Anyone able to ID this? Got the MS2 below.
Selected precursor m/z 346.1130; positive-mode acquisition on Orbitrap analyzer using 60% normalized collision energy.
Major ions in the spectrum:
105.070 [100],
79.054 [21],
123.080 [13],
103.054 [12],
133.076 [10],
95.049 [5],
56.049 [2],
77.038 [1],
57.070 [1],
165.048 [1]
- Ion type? [M+H]+
- Composition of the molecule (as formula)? C15H23NO4S2
- Write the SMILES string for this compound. Cc1ccc(C)c(S(=O)(=O)N2CC(S(=O)(=O)CC(C)C)C2)c1
